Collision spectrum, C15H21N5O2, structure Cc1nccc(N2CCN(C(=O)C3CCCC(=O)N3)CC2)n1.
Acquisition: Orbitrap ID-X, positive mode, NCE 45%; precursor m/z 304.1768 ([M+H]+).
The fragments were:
Mass:
55.018 55.054 70.065 98.060 136.087 179.129 304.177
Height:
11 3 13 100 33 45 14
label:
[C3H3O+] [C4H7+] [C4H8N+] [C5H8NO+] [C7H10N3+] [C9H15N4+] [C15H22N5O2+]
